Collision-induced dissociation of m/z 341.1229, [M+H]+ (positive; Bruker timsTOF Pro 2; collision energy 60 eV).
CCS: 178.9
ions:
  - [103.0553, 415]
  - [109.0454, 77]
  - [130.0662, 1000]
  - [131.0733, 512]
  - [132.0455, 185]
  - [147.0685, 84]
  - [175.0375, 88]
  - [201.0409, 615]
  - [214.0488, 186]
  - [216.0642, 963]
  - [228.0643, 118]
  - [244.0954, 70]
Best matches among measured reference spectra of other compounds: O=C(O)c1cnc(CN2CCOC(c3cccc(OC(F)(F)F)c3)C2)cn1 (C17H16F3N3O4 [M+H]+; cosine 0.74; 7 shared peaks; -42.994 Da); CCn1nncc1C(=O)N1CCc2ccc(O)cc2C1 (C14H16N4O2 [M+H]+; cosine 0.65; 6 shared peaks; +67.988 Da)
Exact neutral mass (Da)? 340.1147
Top-ranked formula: C15H15F3N4O2
Parent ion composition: C15H16F3N4O2+
Assign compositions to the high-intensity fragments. 244.0954 C12H13F3NO+, 228.0643 C11H9F3NO+, 216.0642 C10H9F3NO+, 214.0488 C10H7F3NO+, 175.0375 C8H6F3O+
Neutral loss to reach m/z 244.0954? C3H3N3O
Please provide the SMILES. CC(C(=O)N1CCCc2cc(OC(F)(F)F)ccc21)n1cncn1
